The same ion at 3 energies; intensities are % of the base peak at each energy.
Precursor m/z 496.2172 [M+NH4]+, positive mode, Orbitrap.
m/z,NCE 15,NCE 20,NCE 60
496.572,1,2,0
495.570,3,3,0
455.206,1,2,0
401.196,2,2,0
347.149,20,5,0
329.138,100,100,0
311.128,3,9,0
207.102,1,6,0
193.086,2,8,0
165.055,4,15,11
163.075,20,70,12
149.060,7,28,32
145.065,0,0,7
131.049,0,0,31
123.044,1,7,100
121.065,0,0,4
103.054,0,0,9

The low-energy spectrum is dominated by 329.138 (C19H21O5+), the high-energy spectrum by 123.044 (C7H7O2+).
{"formula": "C24H30O10", "np_class": "Shikimates and Phenylpropanoids > Diarylheptanoids > Linear diarylheptanoids", "smiles": "O=C(CCc1ccc(O)c(O)c1)CC(CCc1ccc(O)c(O)c1)OC1OCC(O)C(O)C1O", "name": "Oregonin", "main_genus": "Alnus"}
